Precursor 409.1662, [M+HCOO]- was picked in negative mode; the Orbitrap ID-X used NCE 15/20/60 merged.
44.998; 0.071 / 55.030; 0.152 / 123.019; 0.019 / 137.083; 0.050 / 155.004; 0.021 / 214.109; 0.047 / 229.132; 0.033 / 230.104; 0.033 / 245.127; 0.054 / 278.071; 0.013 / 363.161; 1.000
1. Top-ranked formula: C16H24N6O2S
2. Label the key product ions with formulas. 363.161 C16H23N6O2S-, 137.083 C6H9N4-
3. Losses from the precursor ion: CH2O2 (formic acid from the adduct) to 363.161
4. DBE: 8
5. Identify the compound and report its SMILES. CC(C)c1nnc(CNc2ccc(S(=O)(=O)N3CCCC3)cn2)n1C
6. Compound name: N-{[4-methyl-5-(propan-2-yl)-4H-1,2,4-triazol-3-yl]methyl}-5-(pyrrolidine-1-sulfonyl)pyridin-2-amine
